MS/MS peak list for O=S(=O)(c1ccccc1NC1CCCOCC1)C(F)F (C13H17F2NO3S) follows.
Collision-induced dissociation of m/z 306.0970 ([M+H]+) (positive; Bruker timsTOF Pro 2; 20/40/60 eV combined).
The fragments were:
# ProductMz | INTENSITY
306.098 | 4
208.024 | 20
140.017 | 15
99.081 | 44
93.058 | 4
81.071 | 100
79.055 | 26
77.040 | 5
